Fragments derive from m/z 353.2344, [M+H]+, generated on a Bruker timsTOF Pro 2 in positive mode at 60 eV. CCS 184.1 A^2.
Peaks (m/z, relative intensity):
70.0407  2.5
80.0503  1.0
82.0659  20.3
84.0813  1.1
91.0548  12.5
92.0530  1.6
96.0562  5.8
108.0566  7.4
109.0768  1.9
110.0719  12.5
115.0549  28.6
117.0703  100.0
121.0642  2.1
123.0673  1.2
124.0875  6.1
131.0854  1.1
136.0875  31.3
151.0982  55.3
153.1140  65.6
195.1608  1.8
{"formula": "C21H28N4O", "smiles": "n1cn(C(C)C)c(C2CCN(C(=O)CC3CCc4ccccc43)CC2)n1", "name": "2-(2,3-dihydro-1H-inden-1-yl)-1-{4-[4-(propan-2-yl)-4H-1,2,4-triazol-3-yl]piperidin-1-yl}ethan-1-one"}
